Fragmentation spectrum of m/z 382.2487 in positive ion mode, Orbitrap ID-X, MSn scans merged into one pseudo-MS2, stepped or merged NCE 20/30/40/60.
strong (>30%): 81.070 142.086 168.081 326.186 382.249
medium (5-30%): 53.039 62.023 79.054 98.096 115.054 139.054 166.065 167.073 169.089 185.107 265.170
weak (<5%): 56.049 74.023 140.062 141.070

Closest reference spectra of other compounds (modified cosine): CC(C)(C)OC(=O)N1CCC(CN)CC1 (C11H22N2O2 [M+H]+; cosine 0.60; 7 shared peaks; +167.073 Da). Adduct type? [M+H]+. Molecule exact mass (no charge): 381.2416. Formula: C23H31N3O2. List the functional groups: secondary amine, carbamate, benzene ring, pyridine. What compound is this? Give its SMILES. c1cnccc1-c1cccc(CNC2CCC(NC(=O)OC(C)(C)C)CC2)c1. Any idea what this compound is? tert-Butyl ((1r,4r)-4-((3-(pyridin-4-yl)benzyl)amino)cyclohexyl)carbamate.
